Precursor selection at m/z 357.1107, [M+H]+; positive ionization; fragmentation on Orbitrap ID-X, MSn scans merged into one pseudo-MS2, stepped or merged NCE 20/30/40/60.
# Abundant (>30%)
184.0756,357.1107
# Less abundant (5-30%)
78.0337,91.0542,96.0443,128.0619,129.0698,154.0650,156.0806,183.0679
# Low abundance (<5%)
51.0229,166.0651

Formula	C18H17ClN4O2
Name	4-CHLORO-1-ETHYL-N-[(2-PHENOXYPYRIDIN-3-YL)METHYL]-1H-PYRAZOLE-3-CARBOXAMIDE
Smiles	CCn1cc(Cl)c(C(=O)NCc2cccnc2Oc2ccccc2)n1
